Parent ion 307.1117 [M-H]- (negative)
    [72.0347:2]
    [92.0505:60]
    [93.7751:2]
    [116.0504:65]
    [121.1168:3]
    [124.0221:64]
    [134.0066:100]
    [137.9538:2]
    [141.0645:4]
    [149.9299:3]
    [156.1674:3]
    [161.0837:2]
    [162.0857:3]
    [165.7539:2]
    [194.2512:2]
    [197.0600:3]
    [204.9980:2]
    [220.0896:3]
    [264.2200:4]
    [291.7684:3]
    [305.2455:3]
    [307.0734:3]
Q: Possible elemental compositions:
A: C15H20N2O3S (-1.6 ppm), C9H19F3N2O6 (-1.8 ppm), C15H17FN2O4 (+5.7 ppm); 43 CHNOPSFCl formulas within 10 ppm
Q: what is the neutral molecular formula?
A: C15H20N2O3S
Q: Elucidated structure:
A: CCCC(NCC(=O)N1CCSc2ccccc21)C(=O)O
Q: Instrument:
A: Bruker timsTOF Pro 2
Q: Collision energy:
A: 60 eV
Q: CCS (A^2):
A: 253.2
